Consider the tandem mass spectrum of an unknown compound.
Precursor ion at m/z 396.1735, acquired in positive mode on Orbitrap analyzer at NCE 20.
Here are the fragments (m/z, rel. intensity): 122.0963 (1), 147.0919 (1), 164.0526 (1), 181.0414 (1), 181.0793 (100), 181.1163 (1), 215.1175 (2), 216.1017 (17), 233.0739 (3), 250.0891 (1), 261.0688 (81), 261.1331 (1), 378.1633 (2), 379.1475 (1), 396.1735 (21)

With [M+H]+ as the ion type, we get M = 396.1735 - 1.0073 = 395.1662.
Mass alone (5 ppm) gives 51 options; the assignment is C22H25N3O2S, error -1.3 ppm, RDBE 12.
Diagnostic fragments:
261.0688 C13H13N2O2S+, loss of C9H13N
233.0739 C12H13N2OS+, loss of C10H13NO
216.1017 C13H14NO2+, loss of C9H12N2S
181.0793 C9H13N2S+, loss of C13H13NO2
Substructures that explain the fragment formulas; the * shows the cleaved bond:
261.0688 *C(=O)CC1SC(Nc2ccc(C)c(C)c2)=NC1=O
233.0739 *CC1SC(Nc2ccc(C)c(C)c2)=NC1=O
216.1017 *C(=O)C(*)CC(=O)Nc1c(C)cc(C)cc1C
181.0793 *N=C(Nc1ccc(C)c(C)c1)S*
The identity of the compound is Cc1cc(C)c(NC(=O)CC2SC(Nc3ccc(C)c(C)c3)=NC2=O)c(C)c1, formula C22H25N3O2S.
